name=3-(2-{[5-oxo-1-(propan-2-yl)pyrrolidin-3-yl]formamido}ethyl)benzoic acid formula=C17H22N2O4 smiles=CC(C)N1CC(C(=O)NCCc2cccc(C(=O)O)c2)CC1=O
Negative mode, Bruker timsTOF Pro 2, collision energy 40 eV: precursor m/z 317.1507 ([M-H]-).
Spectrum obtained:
84.0435 26
91.0545 20
98.0235 100
152.0733 11
202.0866 14
214.0918 10
CCS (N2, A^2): 192.9
